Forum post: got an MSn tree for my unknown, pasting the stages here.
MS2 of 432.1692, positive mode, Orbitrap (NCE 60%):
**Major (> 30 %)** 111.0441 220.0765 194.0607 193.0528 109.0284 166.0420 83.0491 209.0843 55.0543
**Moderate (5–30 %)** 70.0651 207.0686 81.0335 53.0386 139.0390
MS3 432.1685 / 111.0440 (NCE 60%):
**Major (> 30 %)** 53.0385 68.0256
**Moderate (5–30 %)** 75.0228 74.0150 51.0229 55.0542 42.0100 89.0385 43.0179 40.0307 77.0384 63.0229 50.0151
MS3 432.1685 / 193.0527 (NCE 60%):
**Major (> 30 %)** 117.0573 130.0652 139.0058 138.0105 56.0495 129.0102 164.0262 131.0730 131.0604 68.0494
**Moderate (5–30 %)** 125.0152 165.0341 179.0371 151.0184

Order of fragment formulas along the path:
C22H27ClN3O4+, minus C16H20ClN3O2 gives C6H7O2+
C22H27ClN3O4+, minus C12H17NO4 gives C10H10ClN2+
Precursor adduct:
[M+H]+
MolecularFormula:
C22H26ClN3O4
Deduced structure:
O=C(COc1coc(CN2CCN(c3cccc(Cl)c3)CC2)cc1=O)N1CCCC1
